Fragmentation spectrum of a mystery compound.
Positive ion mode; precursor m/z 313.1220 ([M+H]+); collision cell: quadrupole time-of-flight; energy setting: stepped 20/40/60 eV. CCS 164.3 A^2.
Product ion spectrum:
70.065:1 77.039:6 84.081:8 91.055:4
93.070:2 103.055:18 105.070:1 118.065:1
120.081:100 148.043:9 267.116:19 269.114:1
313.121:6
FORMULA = C14H20N2O4S
SMILES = CC1CCCN1S(=O)(=O)NC(Cc1ccccc1)C(=O)O
